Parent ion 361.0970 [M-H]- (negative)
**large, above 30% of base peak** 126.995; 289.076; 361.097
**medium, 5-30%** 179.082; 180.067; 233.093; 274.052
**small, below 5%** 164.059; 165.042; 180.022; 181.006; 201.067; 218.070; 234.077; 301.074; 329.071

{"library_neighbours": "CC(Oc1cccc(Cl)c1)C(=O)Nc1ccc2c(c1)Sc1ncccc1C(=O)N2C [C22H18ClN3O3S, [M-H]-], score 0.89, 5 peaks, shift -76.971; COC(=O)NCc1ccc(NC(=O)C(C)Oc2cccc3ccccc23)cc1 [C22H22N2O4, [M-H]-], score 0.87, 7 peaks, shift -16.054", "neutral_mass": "362.1033", "formula": "C18H19ClN2O4", "smiles": "O=C(C)Nc1ccc(OC)c(NC(=O)C(C)Oc2cccc(Cl)c2)c1", "name": "2-(3-chlorophenoxy)-N-(5-acetamido-2-methoxyphenyl)propanamide", "instrument": "Bruker timsTOF Pro 2", "collision_energy": "20 eV", "ccs": "188.5"}
